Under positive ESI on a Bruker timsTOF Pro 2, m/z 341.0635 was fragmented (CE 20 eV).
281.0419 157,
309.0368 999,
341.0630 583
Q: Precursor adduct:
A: [M+H]+
Q: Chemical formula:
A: C14H16N2O4S2
Q: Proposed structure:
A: s1cc(-c2ccc(S(N)(=O)=O)cc2)nc1CCCC(=O)OC
